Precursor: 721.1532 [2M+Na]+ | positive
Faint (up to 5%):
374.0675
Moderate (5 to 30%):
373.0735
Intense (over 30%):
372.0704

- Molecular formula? C17H19NO3S2
- What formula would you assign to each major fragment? 372.0704 C17H19NNaO3S2+
- Unsaturation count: 9
- Instrument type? Bruker timsTOF Pro 2
- Energy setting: 40 eV
- Collision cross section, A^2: 265.5
